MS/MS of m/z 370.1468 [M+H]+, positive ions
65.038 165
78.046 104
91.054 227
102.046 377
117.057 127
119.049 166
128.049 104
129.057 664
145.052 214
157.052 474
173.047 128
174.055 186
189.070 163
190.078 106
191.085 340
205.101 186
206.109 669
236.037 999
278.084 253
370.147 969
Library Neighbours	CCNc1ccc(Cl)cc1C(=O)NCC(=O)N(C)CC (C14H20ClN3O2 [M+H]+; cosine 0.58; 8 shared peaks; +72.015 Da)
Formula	C21H23NO3S
Groups	lactam; sulfone; benzene ring
Smiles	CCCN1CC(c2ccc(S(C)(=O)=O)cc2)=C(c2ccc(C)cc2)C1=O
Name	Imrecoxib
Instrument	Orbitrap ID-X, MSn scans merged into one pseudo-MS2
Collision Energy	NCE 20/40/45/60 merged
